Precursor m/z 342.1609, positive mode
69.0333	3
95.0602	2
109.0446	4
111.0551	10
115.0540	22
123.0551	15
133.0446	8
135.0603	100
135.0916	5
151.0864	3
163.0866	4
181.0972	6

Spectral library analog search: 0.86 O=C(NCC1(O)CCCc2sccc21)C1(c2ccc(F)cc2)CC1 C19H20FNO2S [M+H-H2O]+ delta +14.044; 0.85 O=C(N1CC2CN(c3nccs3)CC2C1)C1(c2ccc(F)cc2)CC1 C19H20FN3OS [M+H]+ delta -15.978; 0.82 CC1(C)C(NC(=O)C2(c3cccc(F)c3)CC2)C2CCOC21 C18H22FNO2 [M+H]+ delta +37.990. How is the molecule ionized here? [M+H]+. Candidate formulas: C9H18F3N9O2 (+0.2 ppm), C11H21F6N3O2 (-0.5 ppm), C19H20FN3O2 (-1.0 ppm), C12H17F2N9O (+3.5 ppm), C14H23N5O3S (+4.3 ppm); 24 CHNOPSFCl formulas within 5 ppm. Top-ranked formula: C19H20FN3O2. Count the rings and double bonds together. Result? 11. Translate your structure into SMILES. Cc1ccc(=O)n(CC2CN(C(=O)C3(c4ccc(F)cc4)CC3)C2)n1. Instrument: Orbitrap ID-X. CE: NCE 60%.
